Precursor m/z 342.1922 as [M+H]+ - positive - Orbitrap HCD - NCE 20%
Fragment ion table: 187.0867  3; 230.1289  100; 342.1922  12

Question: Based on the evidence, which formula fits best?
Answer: C18H23N5O2
Question: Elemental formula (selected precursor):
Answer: C18H24N5O2+
Question: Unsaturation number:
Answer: 10
Question: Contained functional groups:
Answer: tertiary amine, benzene ring, piperidine, imidazole
Question: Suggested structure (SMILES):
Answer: CC(C)c1noc(CN2CCC(n3c(=O)[nH]c4ccccc43)CC2)n1
